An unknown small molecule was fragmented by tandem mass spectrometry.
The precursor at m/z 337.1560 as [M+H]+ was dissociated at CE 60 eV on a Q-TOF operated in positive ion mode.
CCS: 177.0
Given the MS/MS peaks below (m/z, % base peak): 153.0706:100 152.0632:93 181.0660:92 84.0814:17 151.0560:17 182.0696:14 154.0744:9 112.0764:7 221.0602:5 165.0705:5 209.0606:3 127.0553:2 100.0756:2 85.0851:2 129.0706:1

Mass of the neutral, [M+H]+ basis: 337.1560 - 1.0073 = 336.1487 Da
10 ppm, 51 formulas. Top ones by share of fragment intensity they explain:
C13H20N8OS +1.9 ppm, 99%
C20H20N2O3 +4.0 ppm, 99%
C10H18F2N8O3 +5.1 ppm, 99%
C14H21N6O2P +7.0 ppm, 99%
Equal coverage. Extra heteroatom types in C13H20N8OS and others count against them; C20H20N2O3 stands (+4.0 ppm, RDBE 12).
Main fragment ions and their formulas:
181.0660 C13H9O+, loss of C7H12N2O2
153.0706 C12H9+, loss of C8H12N2O3
152.0632 C12H8+, loss of C8H13N2O3
151.0560 C12H7+, loss of C8H14N2O3
84.0814 C5H10N+, loss of C15H11NO3; tetrahydropyridinium (piperidine type)
Fragmentation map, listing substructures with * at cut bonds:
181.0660 *Cc1cc2c(ccc3ccccc32)o1
84.0814 *C1CCCN(*)C1
The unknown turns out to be 1-(2-{naphtho[2,1-b]furan-2-yl}acetyl)piperidine-3-carboxamide; its formula is C20H20N2O3 and its SMILES is O=C(Cc1cc2c(ccc3ccccc32)o1)N1CCCC(C(N)=O)C1.
Any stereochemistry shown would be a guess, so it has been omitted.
